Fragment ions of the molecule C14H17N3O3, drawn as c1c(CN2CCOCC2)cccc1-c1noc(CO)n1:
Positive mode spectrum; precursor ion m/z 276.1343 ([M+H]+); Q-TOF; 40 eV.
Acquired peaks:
"77.039","3" "C6H5+"
"89.039","5" "C7H5+"
"90.047","3" "C7H6+"
"104.050","7" "C7H6N+"
"116.050","24" "C8H6N+"
"130.053","3" "C8H6N2+"
"131.061","10" "C8H7N2+"
"132.045","15"
"189.066","100" "C10H9N2O2+"
